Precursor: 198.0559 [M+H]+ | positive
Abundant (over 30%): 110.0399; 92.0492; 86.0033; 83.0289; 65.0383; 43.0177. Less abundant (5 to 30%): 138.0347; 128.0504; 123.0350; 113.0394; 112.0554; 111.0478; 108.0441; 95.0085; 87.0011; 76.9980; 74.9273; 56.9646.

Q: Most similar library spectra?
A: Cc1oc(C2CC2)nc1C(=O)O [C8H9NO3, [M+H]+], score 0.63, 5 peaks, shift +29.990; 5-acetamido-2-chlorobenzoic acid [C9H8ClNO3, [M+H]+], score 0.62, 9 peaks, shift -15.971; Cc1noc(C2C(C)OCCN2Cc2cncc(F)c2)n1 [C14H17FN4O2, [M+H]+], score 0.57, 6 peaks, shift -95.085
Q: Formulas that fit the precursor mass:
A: C7H10F3NS (+0.1 ppm), C6H13Cl2N3 (-0.1 ppm), C9H8FNO3 (-1.0 ppm), C5H7N7S (+1.3 ppm), C4H9ClFN5O (+3.3 ppm); 6 CHNOPSFCl formulas within 5 ppm
Q: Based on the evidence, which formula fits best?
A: C9H8FNO3
Q: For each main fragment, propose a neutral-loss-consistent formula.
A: 110.0399 C6H5FN+; 92.0492 C6H6N+; 43.0177 C2H3O+
Q: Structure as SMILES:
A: CC(=O)Nc1ccc(F)c(C(=O)O)c1
Q: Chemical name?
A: 5-acetamido-2-fluorobenzoic acid
Q: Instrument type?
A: Orbitrap ID-X
Q: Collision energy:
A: 60% (normalized)
